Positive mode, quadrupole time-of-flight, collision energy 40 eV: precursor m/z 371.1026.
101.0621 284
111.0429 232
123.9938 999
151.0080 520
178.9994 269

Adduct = [M+H]+
Neutral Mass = 370.0945
Formula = C17H15ClN6O2
Fragments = 123.9938 C6H3ClN+
Smiles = CC(=O)Nc1cc(NC(=O)c2ccc(-n3cnnn3)cc2Cl)ccc1C
